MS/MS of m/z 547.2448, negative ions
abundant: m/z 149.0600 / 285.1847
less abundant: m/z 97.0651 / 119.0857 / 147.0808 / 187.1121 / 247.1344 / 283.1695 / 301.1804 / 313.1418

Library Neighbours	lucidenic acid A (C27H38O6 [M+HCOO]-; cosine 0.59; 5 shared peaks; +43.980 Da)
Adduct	[M+Cl]-
Formula	C30H40O7
Class	Prenol lipids
Groups	carboxylic acid, ketone, alcohol, steroid-type tetracycle
Name	Ganoderenic Acid D
Smiles	CC(=CC(=O)CC(C)C(=O)O)C1CC(=O)C2(C)C3=C(C(=O)CC12C)C1(C)CCC(=O)C(C)(C)C1CC3O
Main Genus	Ganoderma
Instrument	Orbitrap ID-X
Collision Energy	NCE 60
